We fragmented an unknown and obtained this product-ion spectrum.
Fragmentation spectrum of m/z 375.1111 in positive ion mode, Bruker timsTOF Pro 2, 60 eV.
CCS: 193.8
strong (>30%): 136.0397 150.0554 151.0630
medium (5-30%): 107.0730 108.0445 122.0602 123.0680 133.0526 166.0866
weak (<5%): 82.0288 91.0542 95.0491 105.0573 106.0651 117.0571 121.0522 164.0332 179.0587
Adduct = [M+H]+
Neutral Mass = 374.1033
Formula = C19H19ClN2O4
Groups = amide; lactam; methoxy; benzene ring; aryl chloride
Smiles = COc1ccc(N2CC(C(=O)Nc3ccc(Cl)cc3)CC2=O)c(OC)c1
